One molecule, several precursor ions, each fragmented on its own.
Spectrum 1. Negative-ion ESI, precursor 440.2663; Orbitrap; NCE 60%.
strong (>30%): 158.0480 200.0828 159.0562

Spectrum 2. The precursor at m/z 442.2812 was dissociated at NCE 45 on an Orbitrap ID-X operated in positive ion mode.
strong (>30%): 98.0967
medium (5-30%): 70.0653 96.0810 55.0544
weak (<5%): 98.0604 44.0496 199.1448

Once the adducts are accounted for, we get 441.2736 from 440.2663 as [M-H]-; 441.2739 from 442.2812 as [M+H]+.
Formula: C24H35N5O3
Fragments: from the [M-H]- precursor, 200.0828 C11H10N3O-; 159.0562 C9H7N2O-
Smiles: CC(C)CN(C(=O)C1CN(Cc2nc3ccccc3c(=O)[nH]2)CCO1)C1CCN(C)CC1
